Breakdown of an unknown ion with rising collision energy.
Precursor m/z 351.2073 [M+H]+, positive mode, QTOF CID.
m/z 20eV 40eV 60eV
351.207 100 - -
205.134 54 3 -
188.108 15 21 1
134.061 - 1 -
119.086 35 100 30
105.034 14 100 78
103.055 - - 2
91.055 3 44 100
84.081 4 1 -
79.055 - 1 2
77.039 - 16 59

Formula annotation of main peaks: 205.134 C12H17N2O+; 188.108 C12H14NO+; 119.086 C9H11+; 105.034 C7H5O+; 77.039 C6H5+
Molecular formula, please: C22H26N2O2
What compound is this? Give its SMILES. CC(C)(C(=O)NC1CCN(C(=O)c2ccccc2)CC1)c1ccccc1
